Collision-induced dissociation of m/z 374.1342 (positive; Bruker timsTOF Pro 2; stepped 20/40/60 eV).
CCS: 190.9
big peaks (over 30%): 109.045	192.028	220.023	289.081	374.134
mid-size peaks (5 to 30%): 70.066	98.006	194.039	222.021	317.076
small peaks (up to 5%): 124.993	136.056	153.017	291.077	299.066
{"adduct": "[M+H]+", "formula": "C19H20FN3O2S", "smiles": "C(=O)(c1cnc(Cc2ccccc2F)s1)N1CCCC1C(=O)NC1CC1"}
